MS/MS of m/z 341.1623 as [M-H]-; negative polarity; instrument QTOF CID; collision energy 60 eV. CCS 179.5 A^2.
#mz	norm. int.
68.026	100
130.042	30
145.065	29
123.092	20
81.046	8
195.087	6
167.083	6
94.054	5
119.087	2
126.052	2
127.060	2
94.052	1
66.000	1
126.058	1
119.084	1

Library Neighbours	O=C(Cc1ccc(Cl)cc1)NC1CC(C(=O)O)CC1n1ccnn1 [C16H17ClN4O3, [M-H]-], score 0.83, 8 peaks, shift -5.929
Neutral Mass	342.1692
Formula	C18H22N4O3
Fragments	145.065 C10H9O-; 130.042 C7H4N3-; 68.026 C2H2N3-
Smiles	CCc1cccc(CC(=O)NC2CC(C(=O)O)CC2n2ccnn2)c1
Name	(3R,4S)-3-[2-(3-ethylphenyl)acetamido]-4-(1H-1,2,3-triazol-1-yl)cyclopentane-1-carboxylic acid
